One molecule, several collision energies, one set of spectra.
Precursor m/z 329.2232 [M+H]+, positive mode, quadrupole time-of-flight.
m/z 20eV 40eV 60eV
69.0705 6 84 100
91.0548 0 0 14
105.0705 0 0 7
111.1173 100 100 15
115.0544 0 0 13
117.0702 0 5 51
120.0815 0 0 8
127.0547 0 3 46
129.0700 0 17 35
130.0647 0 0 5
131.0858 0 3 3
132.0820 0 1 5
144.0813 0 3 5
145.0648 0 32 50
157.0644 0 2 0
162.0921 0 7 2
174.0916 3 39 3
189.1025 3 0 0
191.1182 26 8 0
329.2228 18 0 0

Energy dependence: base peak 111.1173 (C8H15+) at low CE -> 69.0705 (C5H9+) at high CE.
FRAGMENTS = 191.1182 C11H15N2O+, 174.0916 C11H12NO+, 145.0648 C10H9O+, 129.0700 C10H9+, 127.0547 C10H7+, 117.0702 C9H9+, 115.0544 C9H7+, 111.1173 C8H15+
FORMULA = C20H28N2O2
SMILES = CC1(C(=O)N2CC(C(N)=O)C(c3ccccc3)C2)CCCCCC1
